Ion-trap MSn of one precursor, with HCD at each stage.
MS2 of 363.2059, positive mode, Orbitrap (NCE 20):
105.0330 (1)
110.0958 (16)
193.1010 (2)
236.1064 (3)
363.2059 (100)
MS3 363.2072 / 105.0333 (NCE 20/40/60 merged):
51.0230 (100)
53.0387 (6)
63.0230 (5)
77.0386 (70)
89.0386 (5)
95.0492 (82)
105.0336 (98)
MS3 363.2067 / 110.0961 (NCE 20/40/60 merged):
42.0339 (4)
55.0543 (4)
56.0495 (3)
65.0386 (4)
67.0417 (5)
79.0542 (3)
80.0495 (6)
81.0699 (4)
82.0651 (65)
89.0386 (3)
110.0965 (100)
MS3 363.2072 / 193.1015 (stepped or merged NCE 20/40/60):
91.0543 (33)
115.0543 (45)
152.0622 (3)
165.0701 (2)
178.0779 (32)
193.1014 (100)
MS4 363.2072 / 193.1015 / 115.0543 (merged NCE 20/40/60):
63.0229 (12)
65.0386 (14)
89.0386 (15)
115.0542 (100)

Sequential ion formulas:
C23H27N2O2+, minus C16H15NO2 gives C7H12N+
C23H27N2O2+, minus C8H14N2O2 gives C15H13+, minus C6H6 gives C9H7+
{"adduct": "[M+H]+", "formula": "C23H26N2O2", "class": "Organoheterocyclic compounds > Tetrahydroisoquinolines > 1-phenyltetrahydroisoquinolines", "name": "Solifenacin", "smiles": "O=C(OC1CN2CCC1CC2)N1CCc2ccccc2C1c1ccccc1"}
